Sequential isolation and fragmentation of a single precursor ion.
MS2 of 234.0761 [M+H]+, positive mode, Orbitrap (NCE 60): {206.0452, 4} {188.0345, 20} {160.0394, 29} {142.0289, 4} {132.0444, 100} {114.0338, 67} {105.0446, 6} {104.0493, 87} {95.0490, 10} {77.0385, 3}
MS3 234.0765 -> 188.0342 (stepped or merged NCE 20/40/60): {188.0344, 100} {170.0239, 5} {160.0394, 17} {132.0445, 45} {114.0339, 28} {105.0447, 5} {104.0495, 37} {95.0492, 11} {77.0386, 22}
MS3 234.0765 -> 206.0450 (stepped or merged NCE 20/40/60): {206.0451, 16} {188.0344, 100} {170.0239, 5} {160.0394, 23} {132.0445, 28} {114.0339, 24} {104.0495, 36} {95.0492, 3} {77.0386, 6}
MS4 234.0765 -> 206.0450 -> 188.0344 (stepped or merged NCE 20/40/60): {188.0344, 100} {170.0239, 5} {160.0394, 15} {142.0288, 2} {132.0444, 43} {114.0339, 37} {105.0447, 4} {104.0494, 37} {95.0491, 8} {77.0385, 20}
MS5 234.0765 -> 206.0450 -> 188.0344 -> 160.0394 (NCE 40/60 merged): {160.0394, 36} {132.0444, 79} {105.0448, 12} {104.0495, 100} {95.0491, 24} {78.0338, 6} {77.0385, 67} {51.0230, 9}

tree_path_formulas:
C12H12NO4+ -(C2H6O)-> C10H6NO3+
C12H12NO4+ -(C2H4)-> C10H8NO4+ -(H2O)-> C10H6NO3+ -(CO)-> C9H6NO2+
What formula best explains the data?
C12H11NO4
Propose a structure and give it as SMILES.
CCOC(=O)C1C(=O)C(=O)Nc2ccccc21
